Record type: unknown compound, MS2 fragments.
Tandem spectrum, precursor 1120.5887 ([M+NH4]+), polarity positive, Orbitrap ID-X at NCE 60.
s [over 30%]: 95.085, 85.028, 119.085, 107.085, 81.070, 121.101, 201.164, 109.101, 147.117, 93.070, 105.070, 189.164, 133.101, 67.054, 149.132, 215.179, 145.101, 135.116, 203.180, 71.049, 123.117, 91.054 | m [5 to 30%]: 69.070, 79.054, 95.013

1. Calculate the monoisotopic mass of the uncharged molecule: 1102.5560
2. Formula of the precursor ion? C54H90NO23+
3. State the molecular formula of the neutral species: C54H86O23
4. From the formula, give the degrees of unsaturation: 12
5. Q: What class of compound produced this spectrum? Prenol lipids / Terpene glycosides
6. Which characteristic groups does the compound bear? carboxylic acid, ester, alcohol, glycoside
7. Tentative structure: C1(O)C(CO)OC(OC(=O)C23CCC(C)(C)CC2C2=CCC4C5(C)CCC(OC6OC(C(=O)O)C(OC7OC(C)C(O)C(O)C7O)C(O)C6OC6OC(CO)C(O)C(O)C6O)C(C)(C)C5CCC4(C)C2(C)CC3)C(O)C1O
8. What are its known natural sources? Schefflera arboricola
